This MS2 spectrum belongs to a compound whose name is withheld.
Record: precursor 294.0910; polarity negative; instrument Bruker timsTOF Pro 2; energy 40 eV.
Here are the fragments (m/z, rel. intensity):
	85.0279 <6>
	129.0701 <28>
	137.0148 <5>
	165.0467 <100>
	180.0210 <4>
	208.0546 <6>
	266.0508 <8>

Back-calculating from [M-H]-, 294.0910 + 1.0073 yields a neutral mass of 295.0983 Da.
Mass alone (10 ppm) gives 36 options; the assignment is C15H18ClNO3, error +2.6 ppm, RDBE 7.
Peak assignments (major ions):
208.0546 C11H11ClNO-, loss of C4H6O2
165.0467 C10H10Cl-, loss of C5H7NO3
137.0148 C8H6Cl-, loss of C7H11NO3
129.0701 C10H9-, loss of C5H8ClNO3
85.0279 C4H5O2-, loss of C11H12ClNO
Matched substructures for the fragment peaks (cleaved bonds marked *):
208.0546 *NC(=O)C1(c2ccc(Cl)cc2)CCC1
165.0467 *C1(c2ccc(Cl)cc2)CCC1
129.0701 *c1ccc(C2(*)CCC2)cc1
85.0279 *C(C)CC(=O)O
Formula C15H18ClNO3 - structure CC(CC(=O)O)NC(=O)C1(c2ccc(Cl)cc2)CCC1.
Note: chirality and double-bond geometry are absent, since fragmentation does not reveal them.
